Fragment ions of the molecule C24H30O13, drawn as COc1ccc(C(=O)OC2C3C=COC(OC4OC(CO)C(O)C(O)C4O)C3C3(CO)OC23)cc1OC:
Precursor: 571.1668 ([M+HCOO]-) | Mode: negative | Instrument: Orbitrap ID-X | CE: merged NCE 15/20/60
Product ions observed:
44.998 = 8 "CHO2-", 59.013 = 5 "C2H3O2-", 97.029 = 5 "C5H5O2-", 123.009 = 12 "C6H3O3-", 123.045 = 18 "C7H7O2-", 137.024 = 9 "C7H5O3-", 150.032 = 9 "C8H6O3-", 151.040 = 13 "C8H7O3-", 163.040 = 40 "C9H7O3-", 169.051 = 5 "C8H9O4-", 177.055 = 4 "C10H9O3-", 181.050 = 100 "C9H9O4-", 199.061 = 24 "C9H11O5-", 206.058 = 13 "C11H10O4-", 221.081 = 6 "C12H13O4-", 249.076 = 34 "C13H13O5-", 333.097 = 9 "C17H17O7-", 345.097 = 13 "C18H17O7-", 363.107 = 16 "C18H19O8-"
